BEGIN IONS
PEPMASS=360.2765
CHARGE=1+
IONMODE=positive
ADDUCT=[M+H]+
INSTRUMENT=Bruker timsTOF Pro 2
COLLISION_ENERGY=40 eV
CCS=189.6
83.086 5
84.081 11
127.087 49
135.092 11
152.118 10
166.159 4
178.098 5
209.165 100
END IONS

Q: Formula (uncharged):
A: C20H33N5O
Q: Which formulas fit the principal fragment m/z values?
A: 209.165 C12H21N2O+; 178.098 C9H12N3O+; 166.159 C11H20N+; 152.118 C8H14N3+; 135.092 C8H11N2+; 127.087 C6H11N2O+; 84.081 C5H10N+; 83.086 C6H11+
Q: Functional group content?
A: tertiary amine; urea; piperidine; pyrrolidine; pyrazole
Q: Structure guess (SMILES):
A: O=C(NCC1CCCN1C1CCCCC1)N1CCCCC1c1cc[nH]n1
Q: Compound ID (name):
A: N-[(1-cyclohexylpyrrolidin-2-yl)methyl]-2-(1H-pyrazol-3-yl)piperidine-1-carboxamide
